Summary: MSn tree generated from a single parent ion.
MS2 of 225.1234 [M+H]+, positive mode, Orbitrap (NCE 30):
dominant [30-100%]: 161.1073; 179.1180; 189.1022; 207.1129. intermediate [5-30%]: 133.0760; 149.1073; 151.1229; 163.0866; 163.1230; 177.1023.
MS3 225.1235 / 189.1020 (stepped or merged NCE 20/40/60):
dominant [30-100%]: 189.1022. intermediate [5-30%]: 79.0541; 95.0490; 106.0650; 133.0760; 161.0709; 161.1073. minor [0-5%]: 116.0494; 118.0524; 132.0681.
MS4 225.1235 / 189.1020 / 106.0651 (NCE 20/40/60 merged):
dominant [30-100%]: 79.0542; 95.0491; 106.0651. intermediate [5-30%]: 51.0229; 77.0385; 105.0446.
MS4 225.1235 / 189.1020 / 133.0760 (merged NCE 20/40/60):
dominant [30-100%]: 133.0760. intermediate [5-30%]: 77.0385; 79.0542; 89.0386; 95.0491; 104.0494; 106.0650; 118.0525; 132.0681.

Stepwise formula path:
C11H17N2O3+, minus H4O2 gives C11H13N2O+, minus C4H5NO gives C7H8N+
C11H17N2O3+, minus H4O2 gives C11H13N2O+, minus C3H4O gives C8H9N2+
{"formula": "C11H16N2O3", "smiles": "CCn1cc(C(=O)O)c(C2CCOCC2)n1"}
